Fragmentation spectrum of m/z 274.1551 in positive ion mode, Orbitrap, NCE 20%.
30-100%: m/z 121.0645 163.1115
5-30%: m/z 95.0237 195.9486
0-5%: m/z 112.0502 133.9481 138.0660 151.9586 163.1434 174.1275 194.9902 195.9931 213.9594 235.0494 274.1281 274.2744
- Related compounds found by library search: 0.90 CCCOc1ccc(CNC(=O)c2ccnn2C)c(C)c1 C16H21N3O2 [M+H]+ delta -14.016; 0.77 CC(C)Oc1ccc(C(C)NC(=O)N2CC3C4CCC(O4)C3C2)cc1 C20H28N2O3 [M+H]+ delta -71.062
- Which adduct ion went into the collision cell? [M+H]+
- Theoretical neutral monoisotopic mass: 273.1477
- What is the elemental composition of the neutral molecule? C15H19N3O2
- Annotated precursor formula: C15H20N3O2+
- Which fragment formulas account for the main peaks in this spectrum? 163.1115 C11H15O+; 121.0645 C8H9O+; 95.0237 C4H3N2O+
- Annotation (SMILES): CC(C)Oc1ccc(C(C)NC(=O)c2cn[nH]c2)cc1
